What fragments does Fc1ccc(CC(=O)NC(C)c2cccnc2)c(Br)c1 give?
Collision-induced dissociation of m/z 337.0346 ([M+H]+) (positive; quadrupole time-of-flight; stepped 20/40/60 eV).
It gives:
m/z & Height \\
77.039 & 3 \\
78.035 & 4 \\
79.042 & 3 \\
79.055 & 4 \\
80.050 & 7 \\
106.065 & 48 \\
107.064 & 16 \\
108.038 & 5 \\
121.076 & 8 \\
123.092 & 14 \\
132.068 & 2 \\
186.956 & 29 \\
225.082 & 2 \\
231.976 & 2 \\
319.025 & 2 \\
337.035 & 100 \\
CCS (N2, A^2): 168.7
